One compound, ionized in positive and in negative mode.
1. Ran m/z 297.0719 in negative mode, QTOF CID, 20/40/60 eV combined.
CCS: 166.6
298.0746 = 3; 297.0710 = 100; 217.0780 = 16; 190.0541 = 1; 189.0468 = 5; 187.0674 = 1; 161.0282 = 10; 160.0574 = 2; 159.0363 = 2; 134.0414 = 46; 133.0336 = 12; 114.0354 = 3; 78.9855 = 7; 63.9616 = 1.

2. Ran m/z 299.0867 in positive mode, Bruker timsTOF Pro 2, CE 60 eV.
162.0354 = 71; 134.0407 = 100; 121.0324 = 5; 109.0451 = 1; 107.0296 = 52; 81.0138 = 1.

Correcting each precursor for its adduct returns 298.0792 from 297.0719 as [M-H]-; 298.0794 from 299.0867 as [M+H]+.
FORMULA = C13H15FN2O3S
FRAGMENTS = from the [M+H]+ precursor, 162.0354 C9H5FNO+, 134.0407 C8H5FN+, 121.0324 C4H9O2S+
SMILES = CS(=O)(=O)CCCNC(=O)c1c[nH]c2ccc(F)cc12
